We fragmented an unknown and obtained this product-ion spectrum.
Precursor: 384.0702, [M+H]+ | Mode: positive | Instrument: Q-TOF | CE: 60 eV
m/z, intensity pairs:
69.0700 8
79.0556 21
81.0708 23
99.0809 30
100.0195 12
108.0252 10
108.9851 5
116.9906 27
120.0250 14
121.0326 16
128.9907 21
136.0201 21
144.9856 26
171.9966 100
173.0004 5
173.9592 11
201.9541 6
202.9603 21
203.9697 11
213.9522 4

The [M+H]+ assignment implies a neutral mass of 384.0702 - 1.0073 = 383.0629 Da.
Candidate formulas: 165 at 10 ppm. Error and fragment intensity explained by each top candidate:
C13H22NO6PS2 +0.8 ppm, 96%
C16H19ClN3O2PS +1.3 ppm, 95%
C13H14FN7O2S2 -1.4 ppm, 100%
C10H12F3N7O4S +1.5 ppm, 100%
C15H15ClFN5O2S +2.7 ppm, 100%
The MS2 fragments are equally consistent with C15H15ClFN5O2S and with C13H14FN7O2S2; C15H15ClFN5O2S is the formula (+2.7 ppm, RDBE 10).
Consistent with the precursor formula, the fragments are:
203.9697 C7H4ClFNOS+, loss of C8H12N4O
201.9541 C7H2ClFNOS+, loss of C8H14N4O
173.9592 C6H2ClFNS+, loss of C9H14N4O2
136.0201 C7H3FNO+, loss of C8H13ClN4OS
120.0250 C7H3FN+, loss of C8H13ClN4O2S
108.0252 C6H3FN+, loss of C9H13ClN4O2S
99.0809 C6H11O+, loss of C9H5ClFN5OS
81.0708 C6H9+, loss of C9H7ClFN5O2S
69.0700 C5H9+, loss of C10H7ClFN5O2S
The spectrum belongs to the C15H15ClFN5O2S compound Fc1cc(Cl)c2oc(SCc3nnnn3CC3CCOCC3)nc2c1.
